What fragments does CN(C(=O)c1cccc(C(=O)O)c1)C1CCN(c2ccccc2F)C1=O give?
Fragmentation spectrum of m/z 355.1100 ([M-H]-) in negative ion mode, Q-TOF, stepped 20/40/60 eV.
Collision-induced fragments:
+++, above 30% of base peak at m/z 134.0605 / 355.1096.
++, 5-30% at m/z 116.0494 / 119.0499 / 146.0408 / 311.1178.
+, below 5% at m/z 77.0391 / 121.0290 / 128.0498 / 160.0789 / 173.0483 / 176.0507 / 178.0674 / 296.0947 / 296.1001.
CCS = 191.7
